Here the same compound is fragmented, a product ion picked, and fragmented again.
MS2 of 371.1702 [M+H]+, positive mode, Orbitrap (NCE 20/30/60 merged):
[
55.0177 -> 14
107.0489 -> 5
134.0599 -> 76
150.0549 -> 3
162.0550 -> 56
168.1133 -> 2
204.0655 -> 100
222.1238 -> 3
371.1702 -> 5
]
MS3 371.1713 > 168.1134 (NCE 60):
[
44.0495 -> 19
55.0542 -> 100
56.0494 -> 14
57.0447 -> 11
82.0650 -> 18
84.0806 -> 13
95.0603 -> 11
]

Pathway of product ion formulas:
C19H23N4O4+ -(C11H9NO3)-> C8H14N3O+
- Formula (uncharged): C19H22N4O4
- Proposed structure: Cc1noc(C2CCCN(C(=O)CCN3C(=O)COc4ccccc43)C2)n1
